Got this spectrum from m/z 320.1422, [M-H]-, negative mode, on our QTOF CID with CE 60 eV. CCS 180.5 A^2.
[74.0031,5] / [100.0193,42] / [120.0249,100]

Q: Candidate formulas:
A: C9H20FN9OS (-0.2 ppm), C16H20FN3O3 (+1.9 ppm), C16H20F5N (-6.6 ppm), C9H23N9S2 (-7.2 ppm), C14H19F4N3O (+9.5 ppm); 32 CHNOPSFCl formulas within 10 ppm
Q: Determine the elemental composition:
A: C16H20FN3O3
Q: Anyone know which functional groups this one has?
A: nitrile, urea, benzene ring, morpholine, aryl fluoride
Q: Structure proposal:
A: C1C(COCC)OCCN1C(=O)NCc1ccc(C#N)c(F)c1
